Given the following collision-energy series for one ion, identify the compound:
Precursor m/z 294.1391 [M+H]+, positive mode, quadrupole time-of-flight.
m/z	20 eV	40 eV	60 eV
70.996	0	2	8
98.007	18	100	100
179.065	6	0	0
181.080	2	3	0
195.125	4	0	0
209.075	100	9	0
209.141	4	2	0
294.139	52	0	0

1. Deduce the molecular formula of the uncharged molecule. C13H19N5OS
2. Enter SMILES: CN(C)c1noc(C2CCN(Cc3cncs3)CC2)n1
